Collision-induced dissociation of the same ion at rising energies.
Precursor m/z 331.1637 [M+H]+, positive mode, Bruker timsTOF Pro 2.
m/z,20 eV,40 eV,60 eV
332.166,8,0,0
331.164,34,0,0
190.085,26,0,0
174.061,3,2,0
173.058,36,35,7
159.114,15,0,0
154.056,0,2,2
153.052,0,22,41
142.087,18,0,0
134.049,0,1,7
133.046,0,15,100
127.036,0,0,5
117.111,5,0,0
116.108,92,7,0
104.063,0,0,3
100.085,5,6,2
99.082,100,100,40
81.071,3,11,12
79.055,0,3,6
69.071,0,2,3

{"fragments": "190.085 C9H11F3N+, 173.058 C9H8F3+, 159.114 C7H15N2O2+, 142.087 C7H12NO2+, 116.108 C6H14NO+, 99.082 C6H11O+, 81.071 C6H9+", "formula": "C16H21F3N2O2", "smiles": "CC(NC(=O)NCC1CCOCC1)c1ccc(C(F)(F)F)cc1"}
